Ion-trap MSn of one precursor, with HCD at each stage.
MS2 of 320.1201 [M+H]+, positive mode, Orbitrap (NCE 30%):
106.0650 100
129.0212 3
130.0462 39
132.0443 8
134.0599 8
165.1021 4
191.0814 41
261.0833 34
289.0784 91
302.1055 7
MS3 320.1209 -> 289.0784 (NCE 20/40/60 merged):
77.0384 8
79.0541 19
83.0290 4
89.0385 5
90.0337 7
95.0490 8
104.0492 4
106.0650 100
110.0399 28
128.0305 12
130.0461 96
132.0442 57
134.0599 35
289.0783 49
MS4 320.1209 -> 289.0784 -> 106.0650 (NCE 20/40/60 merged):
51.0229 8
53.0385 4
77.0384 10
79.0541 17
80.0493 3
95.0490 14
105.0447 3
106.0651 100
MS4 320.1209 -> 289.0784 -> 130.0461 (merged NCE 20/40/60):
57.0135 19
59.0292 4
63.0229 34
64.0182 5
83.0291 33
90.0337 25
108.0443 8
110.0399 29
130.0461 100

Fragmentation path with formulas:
C16H16F2N3O2+ -(CH5N)-> C15H11F2N2O2+ -(C8H3F2NO2)-> C7H8N+
C16H16F2N3O2+ -(CH5N)-> C15H11F2N2O2+ -(C9H5NO2)-> C6H6F2N+
FORMULA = C16H15F2N3O2
SMILES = c1cc(CC(=O)NC)ccc1NC(=O)Nc1c(F)cccc1F
